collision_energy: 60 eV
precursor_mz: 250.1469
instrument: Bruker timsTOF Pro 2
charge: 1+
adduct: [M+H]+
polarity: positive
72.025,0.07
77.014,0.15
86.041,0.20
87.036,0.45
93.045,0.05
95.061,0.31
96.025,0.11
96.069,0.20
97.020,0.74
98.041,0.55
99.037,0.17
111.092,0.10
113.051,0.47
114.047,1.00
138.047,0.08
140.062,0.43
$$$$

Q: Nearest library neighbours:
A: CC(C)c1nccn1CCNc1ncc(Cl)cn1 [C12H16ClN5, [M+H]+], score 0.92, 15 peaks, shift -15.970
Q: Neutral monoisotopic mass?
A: 249.1390
Q: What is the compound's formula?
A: C12H16FN5
Q: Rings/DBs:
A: 7
Q: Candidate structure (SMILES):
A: CC(C)c1nccn1CCNc1ncc(F)cn1
Q: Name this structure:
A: 5-fluoro-N-{2-[2-(propan-2-yl)-1H-imidazol-1-yl]ethyl}pyrimidin-2-amine
